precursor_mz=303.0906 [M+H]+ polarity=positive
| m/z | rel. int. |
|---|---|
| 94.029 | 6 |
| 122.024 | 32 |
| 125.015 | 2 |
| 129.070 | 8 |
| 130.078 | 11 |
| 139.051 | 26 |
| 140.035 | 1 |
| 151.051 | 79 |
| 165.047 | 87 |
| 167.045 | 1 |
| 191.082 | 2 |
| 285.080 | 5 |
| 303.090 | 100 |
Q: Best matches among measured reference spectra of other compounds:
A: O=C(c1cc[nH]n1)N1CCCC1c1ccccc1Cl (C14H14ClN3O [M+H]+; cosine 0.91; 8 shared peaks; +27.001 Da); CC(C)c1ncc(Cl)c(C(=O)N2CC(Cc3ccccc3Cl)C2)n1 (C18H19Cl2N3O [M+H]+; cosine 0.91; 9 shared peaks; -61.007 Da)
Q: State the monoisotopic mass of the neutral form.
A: 302.0822
Q: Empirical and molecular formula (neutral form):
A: C16H15ClN2O2
Q: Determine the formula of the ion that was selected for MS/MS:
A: C16H16ClN2O2+
Q: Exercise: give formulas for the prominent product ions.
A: 165.047 C10H10Cl+; 151.051 C7H7N2O2+; 122.024 C6H4NO2+
Q: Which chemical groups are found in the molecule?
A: amide; benzene ring; pyridine; pyrrolidine; aryl chloride
Q: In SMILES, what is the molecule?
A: O=C(c1cccc(=O)[nH]1)N1CCCC1c1ccccc1Cl
Q: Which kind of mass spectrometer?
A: Bruker timsTOF Pro 2
Q: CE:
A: 20 eV
Q: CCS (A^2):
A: 164.1
